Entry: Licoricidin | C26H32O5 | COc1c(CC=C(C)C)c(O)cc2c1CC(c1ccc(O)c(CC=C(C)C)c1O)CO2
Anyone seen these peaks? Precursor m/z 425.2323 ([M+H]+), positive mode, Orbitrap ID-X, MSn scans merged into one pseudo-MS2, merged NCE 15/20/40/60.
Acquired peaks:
135.0440	100	C8H7O2+
191.1067	75	C12H15O2+
221.1174	74	C13H17O3+
153.0546	48	C8H9O3+
77.0385	42	C6H5+
369.1696	33	C22H25O5+
137.0598	30	C8H9O2+
79.0542	28	C6H7+
165.0547	22	C9H9O3+
51.0230	21	C4H3+
301.1073	20	C17H17O5+
95.0491	16	C6H7O+
